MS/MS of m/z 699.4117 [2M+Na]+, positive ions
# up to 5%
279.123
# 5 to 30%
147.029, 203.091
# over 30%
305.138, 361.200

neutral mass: 338.2107
formula: C20H26N4O
groups: amide; benzene ring
smiles: CC(C)(C)n1cnc(C(=O)N2CC3(CCCC3)C2c2ccccc2)n1
name: 2-(1-tert-butyl-1H-1,2,4-triazole-3-carbonyl)-1-phenyl-2-azaspiro[3.4]octane
instrument: Bruker timsTOF Pro 2
collision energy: 60 eV
ccs: 286.8
